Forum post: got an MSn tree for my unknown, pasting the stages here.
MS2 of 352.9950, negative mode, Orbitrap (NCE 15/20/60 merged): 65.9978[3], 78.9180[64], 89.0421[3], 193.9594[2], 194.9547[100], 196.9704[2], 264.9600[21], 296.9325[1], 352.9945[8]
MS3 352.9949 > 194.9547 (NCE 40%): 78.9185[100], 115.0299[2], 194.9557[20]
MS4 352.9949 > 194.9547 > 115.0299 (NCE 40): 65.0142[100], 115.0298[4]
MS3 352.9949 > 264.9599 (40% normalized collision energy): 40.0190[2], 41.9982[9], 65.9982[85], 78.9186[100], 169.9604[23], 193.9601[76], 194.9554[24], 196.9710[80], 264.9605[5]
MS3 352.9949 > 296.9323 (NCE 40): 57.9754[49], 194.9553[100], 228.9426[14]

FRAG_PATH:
C14H14BrN2O2S- -(C4H8S)-> C10H6BrN2O2-
C14H14BrN2O2S- -(C4H8)-> C10H6BrN2O2S-
Q: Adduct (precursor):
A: [M-H]-
Q: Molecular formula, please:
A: C14H15BrN2O2S
Q: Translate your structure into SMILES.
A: CC(C)CSc1nc(O)cc(=O)n1-c1ccc(Br)cc1
